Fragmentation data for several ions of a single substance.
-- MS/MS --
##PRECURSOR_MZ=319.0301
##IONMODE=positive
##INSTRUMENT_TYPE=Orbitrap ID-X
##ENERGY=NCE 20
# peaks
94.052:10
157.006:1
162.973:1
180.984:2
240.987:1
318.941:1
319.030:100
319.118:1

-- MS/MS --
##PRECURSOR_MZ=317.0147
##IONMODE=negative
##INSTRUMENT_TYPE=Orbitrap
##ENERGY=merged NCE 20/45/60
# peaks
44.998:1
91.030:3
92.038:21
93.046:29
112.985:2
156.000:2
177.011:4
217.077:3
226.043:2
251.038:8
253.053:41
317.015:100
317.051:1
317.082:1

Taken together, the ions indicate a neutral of 318.0228 from 319.0301 as [M+H]+; 318.0220 from 317.0147 as [M-H]-.
What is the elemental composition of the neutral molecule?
C15H11ClN2O2S
Major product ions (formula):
from the [M-H]- precursor, 93.046 C5H5N2-; 92.038 C5H4N2-
Elucidated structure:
O=S(=O)(Nc1cccnc1)c1ccc(Cl)c2ccccc12
